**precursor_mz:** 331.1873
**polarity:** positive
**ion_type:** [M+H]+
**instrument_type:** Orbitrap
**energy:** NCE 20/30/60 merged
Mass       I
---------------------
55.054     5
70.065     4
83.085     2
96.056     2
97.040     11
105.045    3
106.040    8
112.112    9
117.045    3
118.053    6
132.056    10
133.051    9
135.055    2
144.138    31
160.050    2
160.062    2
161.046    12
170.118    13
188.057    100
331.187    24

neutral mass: 330.1804
formula: C16H22N6O2
smiles: COCC1(C)CCN(C(=O)Nc2cnn(-c3ncccn3)c2)CC1
